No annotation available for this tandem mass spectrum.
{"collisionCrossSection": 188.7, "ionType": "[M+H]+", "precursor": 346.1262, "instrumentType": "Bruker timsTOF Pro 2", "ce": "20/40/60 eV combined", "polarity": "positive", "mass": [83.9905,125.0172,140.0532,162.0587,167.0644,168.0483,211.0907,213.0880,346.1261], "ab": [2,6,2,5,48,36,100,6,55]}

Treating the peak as [M+H]+ leaves a neutral of 346.1262 - 1.0073 = 345.1189 Da.
Q: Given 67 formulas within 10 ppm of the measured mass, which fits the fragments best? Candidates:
C14H21ClFN5S -0.3 ppm, 98%
C9H18F3N7O2S -1.6 ppm, 97%
C12H17F2N7OS +1.7 ppm, 97%
C14H23N3O3S2 +2.4 ppm, 97%
C10H22F2N5O2PS -3.1 ppm, 100%
Coverage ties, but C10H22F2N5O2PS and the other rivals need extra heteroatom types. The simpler C14H23N3O3S2 is right (+2.4 ppm; RDBE 5).
Fragment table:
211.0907 C10H15N2OS+, loss of C4H9NO2S
168.0483 C8H10NOS+, loss of C6H14N2O2S
167.0644 C8H11N2S+, loss of C6H13NO3S
162.0587 C6H12NO2S+, loss of C8H12N2OS
125.0172 C5H5N2S+, loss of C9H19NO3S
Rough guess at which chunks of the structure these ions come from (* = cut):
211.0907 *CCNC(=O)c1csc(CC(C)C)n1
168.0483 *C(=O)c1csc(CC(C)C)n1
162.0587 *CCN1CCS(=O)(=O)CC1
Answer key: N-[2-(1,1-dioxo-1lambda6-thiomorpholin-4-yl)ethyl]-2-(2-methylpropyl)-1,3-thiazole-4-carboxamide (C14H23N3O3S2); SMILES CC(C)Cc1nc(C(=O)NCCN2CCS(=O)(=O)CC2)cs1
